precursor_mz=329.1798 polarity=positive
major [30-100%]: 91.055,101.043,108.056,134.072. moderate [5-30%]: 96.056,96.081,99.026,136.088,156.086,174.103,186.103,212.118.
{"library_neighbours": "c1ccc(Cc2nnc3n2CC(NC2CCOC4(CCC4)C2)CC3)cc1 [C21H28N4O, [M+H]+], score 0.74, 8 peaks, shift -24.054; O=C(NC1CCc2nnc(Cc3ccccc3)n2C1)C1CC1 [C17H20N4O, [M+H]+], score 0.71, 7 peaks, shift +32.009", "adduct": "[M+H]+", "formula": "C18H24N4S", "precursor_ion": "C18H25N4S+", "fragments": "212.118 C13H14N3+; 186.103 C11H12N3+; 136.088 C7H10N3+; 134.072 C7H8N3+; 108.056 C5H6N3+; 101.043 C5H9S+; 96.056 C4H6N3+; 91.055 C7H7+", "diagnostic_ions": "91.055 = benzyl/tropylium", "rdbe": "9", "smiles": "n12c(nnc1Cc1ccccc1)CCC(NC1CCSCC1)C2", "name": "3-benzyl-N-(thian-4-yl)-5H,6H,7H,8H-[1,2,4]triazolo[4,3-a]pyridin-6-amine", "instrument": "Bruker timsTOF Pro 2", "collision_energy": "60 eV", "ccs": "179.9"}
